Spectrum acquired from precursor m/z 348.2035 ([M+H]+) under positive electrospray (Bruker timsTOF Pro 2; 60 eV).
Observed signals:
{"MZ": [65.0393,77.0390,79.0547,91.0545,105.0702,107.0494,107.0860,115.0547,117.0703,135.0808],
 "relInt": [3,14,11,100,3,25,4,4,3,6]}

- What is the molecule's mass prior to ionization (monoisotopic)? 347.1957
- Give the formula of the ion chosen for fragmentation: C17H26N5O3+
- Major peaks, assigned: 107.0494 C7H7O+, 91.0545 C7H7+, 77.0390 C6H5+
- m/z 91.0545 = C7H7+
- The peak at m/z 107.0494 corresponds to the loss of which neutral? C10H19N5O2
- Key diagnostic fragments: 91.0545 = benzyl/tropylium, 77.0390 = phenyl
- Proposed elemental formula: C17H25N5O3
- Determine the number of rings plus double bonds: 8
- Which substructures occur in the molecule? alcohol; methoxy; aniline nitrogen; benzene ring; piperidine
- Structural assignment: C(C)Oc1ccccc1Cn1nnnc1N1CCC(CO)(OC)CC1
